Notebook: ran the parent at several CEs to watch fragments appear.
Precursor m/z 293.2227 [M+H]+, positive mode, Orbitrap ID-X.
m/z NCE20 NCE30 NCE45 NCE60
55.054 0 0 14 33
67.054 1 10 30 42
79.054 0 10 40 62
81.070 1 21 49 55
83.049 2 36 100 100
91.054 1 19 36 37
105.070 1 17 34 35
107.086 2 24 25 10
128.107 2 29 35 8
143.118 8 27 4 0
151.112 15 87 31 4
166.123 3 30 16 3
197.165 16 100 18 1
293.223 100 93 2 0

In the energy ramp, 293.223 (C17H29N2O2+) starts as the base peak and 83.049 (C5H7O+) ends as it.
Fragments	197.165 C11H21N2O+, 166.123 C10H16NO+, 151.112 C10H15O+, 143.118 C7H15N2O+, 128.107 C7H14NO+, 107.086 C8H11+, 105.070 C8H9+, 91.054 C7H7+
Formula	C17H28N2O2
Smiles	CNC(=O)C1CCCC1NC1C2CCOC2C12CCCC2
